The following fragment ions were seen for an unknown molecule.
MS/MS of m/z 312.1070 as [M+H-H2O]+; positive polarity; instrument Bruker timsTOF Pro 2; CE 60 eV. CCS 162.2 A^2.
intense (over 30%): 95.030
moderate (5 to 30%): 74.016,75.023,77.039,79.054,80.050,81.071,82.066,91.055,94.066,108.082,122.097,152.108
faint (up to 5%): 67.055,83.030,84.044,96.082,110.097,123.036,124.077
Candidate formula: C15H20FNO4S. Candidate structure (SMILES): O=S(=O)(c1ccccc1F)N1CCOCC1C1CCCC1O. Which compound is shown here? 2-[4-(2-fluorobenzenesulfonyl)morpholin-3-yl]cyclopentan-1-ol.
